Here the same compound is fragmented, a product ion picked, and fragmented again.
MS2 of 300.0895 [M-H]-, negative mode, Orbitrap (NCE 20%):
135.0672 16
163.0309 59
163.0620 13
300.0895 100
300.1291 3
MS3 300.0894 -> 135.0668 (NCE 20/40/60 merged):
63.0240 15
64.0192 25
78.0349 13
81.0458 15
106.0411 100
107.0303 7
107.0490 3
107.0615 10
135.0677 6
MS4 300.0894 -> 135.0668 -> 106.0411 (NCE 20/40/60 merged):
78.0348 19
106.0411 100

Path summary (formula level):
C14H11FN5O2- -(C8H4FNO2)-> C6H7N4- -(CH3N)-> C5H4N3-
Write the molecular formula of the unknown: C14H12FN5O2
Top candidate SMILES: Cc1cc(-c2nnc(NC(=O)c3ccc(F)cc3)o2)n(C)n1
